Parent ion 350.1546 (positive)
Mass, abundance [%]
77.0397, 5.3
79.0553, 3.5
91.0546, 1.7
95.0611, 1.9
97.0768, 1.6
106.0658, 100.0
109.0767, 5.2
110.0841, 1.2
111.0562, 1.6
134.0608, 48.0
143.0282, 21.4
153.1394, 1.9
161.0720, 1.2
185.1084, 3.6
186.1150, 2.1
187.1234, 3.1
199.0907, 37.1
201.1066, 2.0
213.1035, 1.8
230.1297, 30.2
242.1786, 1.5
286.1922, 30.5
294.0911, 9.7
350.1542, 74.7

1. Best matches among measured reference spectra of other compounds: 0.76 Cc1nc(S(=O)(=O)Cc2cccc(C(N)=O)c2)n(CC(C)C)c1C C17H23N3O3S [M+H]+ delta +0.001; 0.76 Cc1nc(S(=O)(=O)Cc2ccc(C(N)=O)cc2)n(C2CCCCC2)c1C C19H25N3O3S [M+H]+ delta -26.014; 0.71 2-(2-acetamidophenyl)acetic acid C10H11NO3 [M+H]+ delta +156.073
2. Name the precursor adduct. [M+H]+
3. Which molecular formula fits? C17H23N3O3S
4. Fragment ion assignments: 294.0911 C13H16N3O3S+; 199.0907 C9H15N2OS+; 143.0282 C5H7N2OS+; 134.0608 C8H8NO+; 109.0767 C6H9N2+; 106.0658 C7H8N+; 79.0553 C6H7+; 77.0397 C6H5+
5. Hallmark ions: 77.0397 = phenyl
6. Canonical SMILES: Cc1nc(S(=O)(=O)Cc2ccc(C(N)=O)cc2)n(CC(C)C)c1C
7. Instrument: Bruker timsTOF Pro 2
8. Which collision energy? stepped 20/40/60 eV
9. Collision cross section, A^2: 176.2
